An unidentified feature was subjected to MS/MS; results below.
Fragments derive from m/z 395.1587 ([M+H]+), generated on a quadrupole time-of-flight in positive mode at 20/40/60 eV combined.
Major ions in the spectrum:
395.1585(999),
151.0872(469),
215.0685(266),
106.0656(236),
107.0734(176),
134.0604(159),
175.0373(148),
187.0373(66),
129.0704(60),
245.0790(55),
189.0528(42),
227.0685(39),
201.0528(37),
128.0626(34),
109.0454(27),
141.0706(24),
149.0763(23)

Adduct [M+H]+ -> M = 395.1587 - 1.0073 = 394.1514 Da
The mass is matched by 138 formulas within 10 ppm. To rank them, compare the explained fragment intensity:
C15H19FN8O4 +0.2 ppm, 100%
C17H22F4N2O4 -0.4 ppm, 100%
C20H21F3N2O3 +2.5 ppm, 100%
The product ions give C20H21F3N2O3 and C15H19FN8O4 the same support; formula: C20H21F3N2O3 (+2.5 ppm, RDBE 10).
Which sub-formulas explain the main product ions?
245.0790 C12H12F3O2+, loss of C8H10N2O
215.0685 C11H10F3O+, loss of C9H12N2O2
189.0528 C9H8F3O+, loss of C11H14N2O2
187.0373 C9H6F3O+, loss of C11H16N2O2
175.0373 C8H6F3O+, loss of C12H16N2O2
134.0604 C8H8NO+, loss of C12H14F3NO2
129.0704 C10H9+, loss of C10H13F3N2O3
107.0734 C7H9N+, loss of C13H13F3NO3
106.0656 C7H8N+, loss of C13H14F3NO3
Cleaved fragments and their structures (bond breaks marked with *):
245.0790 *C1(c2cccc(OC(F)(F)F)c2)CCOCC1
134.0604 *C(=O)Cc1cnccc1C
107.0734 *Cc1cnccc1C
106.0656 *Cc1cnccc1C
We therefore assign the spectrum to C(F)(F)(F)Oc1cccc(C2(NC(=O)Cc3cnccc3C)CCOCC2)c1, a compound of formula C20H21F3N2O3.
